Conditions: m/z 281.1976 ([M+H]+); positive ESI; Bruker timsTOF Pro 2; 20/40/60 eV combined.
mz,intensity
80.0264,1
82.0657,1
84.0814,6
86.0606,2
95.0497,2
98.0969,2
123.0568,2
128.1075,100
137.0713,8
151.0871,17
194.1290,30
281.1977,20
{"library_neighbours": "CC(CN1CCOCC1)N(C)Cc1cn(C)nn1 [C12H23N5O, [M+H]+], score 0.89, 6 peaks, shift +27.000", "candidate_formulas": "C14H24N4O2 (+1.4 ppm), C11H25FN4O3 (-2.7 ppm), C12H29N2O3P (-4.5 ppm), C13H29ClN2O2 (-5.1 ppm); 6 CHNOPSFCl formulas within 10 ppm", "formula": "C14H24N4O2", "fragments": "194.1290 C10H16N3O+; 151.0871 C8H11N2O+; 137.0713 C7H9N2O+; 128.1075 C7H14NO+; 84.0814 C5H10N+", "neutral_losses": "C4H9NO (morpholine) to 194.1290", "smiles": "COc1ccc(CN(C)C(C)CN2CCOCC2)nn1"}
